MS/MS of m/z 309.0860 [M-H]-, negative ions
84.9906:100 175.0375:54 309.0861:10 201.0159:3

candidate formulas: C15H13F3N2O2 (+1.2 ppm), C13H10N8O2 (+2.0 ppm), C18H15FN2S (-2.3 ppm), C12H17F3N2O2S (-9.7 ppm); 60 CHNOPSFCl formulas within 10 ppm
formula: C15H13F3N2O2
fragments: 175.0375 C8H6F3O-; 84.9906 CF3O-
smiles: Cc1ccncc1NC(=O)Cc1cccc(OC(F)(F)F)c1
instrument: Bruker timsTOF Pro 2
collision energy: 20/40/60 eV combined
ccs: 169.0
